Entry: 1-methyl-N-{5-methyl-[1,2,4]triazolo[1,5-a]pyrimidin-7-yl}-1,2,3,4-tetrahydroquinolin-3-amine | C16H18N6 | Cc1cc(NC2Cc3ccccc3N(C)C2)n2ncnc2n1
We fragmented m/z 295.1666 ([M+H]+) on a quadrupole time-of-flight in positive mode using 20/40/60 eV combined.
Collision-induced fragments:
77.0385(3%) <C6H5+>,91.0545(5%) <C7H7+>,105.0704(3%) <C8H9+>,117.0578(10%) <C8H7N+>,118.0654(12%) <C8H8N+>,130.0657(33%) <C9H8N+>,131.0735(38%) <C9H9N+>,144.0813(5%) <C10H10N+>,146.0970(100%) <C10H12N+>,295.1670(32%) <C16H19N6+>
Collision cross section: 172.3
